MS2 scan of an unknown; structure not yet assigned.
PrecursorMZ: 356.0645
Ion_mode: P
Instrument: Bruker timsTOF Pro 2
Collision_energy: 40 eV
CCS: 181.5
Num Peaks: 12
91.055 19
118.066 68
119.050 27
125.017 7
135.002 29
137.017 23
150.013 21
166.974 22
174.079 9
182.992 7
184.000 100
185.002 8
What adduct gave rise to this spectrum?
[M+H]+
Monoisotopic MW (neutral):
355.0562
Parent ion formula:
C16H14N5OS2+
Which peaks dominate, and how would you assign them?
184.000 C6H6N3S2+, 166.974 C6H3N2S2+, 150.013 C6H4N3S+, 137.017 C6H5N2S+, 135.002 C6H3N2S+, 91.055 C7H7+
Assignment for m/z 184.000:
C6H6N3S2+
Which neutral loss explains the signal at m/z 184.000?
C10H8N2O
Formula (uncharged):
C16H13N5OS2
Total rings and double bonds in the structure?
13
functional_groups:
aniline nitrogen, thioether, benzene ring, thiophene, pyrimidine
Connectivity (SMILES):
Cc1cccc(-c2nc(CSc3nc(N)c4ccsc4n3)no2)c1
